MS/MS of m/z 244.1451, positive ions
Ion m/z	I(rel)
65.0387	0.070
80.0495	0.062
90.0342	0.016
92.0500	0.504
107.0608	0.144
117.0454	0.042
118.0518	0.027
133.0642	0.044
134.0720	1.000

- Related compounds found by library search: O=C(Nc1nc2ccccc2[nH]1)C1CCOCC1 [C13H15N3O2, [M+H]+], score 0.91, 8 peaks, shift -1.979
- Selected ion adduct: [M+H]+
- MolecularFormula: C14H17N3O
- Precursor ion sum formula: C14H18N3O+
- Resolved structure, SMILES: CC(=O)Nc1nc2ccccc2n1C1CCCC1
- Instrument: Bruker timsTOF Pro 2
- Energy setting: 60 eV
- CCS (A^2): 155.6
